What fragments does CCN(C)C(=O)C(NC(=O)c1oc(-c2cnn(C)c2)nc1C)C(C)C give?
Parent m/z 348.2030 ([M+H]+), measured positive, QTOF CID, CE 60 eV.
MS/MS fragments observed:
# Strong
108.0560, 109.0399 [C5H5N2O+], 134.0717 [C7H8N3+], 164.0826 [C8H10N3O+]
# Medium
93.0453 [C5H5N2+], 95.0606 [C5H7N2+], 107.0609 [C6H7N2+], 121.0402 [C6H5N2O+], 123.0555 [C6H7N2O+], 162.0671 [C8H8N3O+], 190.0618 [C9H8N3O2+], 261.1358 [C13H17N4O2+]
# Weak
96.0445 [C5H6NO+], 109.0771 [C6H9N2+], 119.0610, 136.0878 [C7H10N3+], 137.0714 [C7H9N2O+], 149.0590
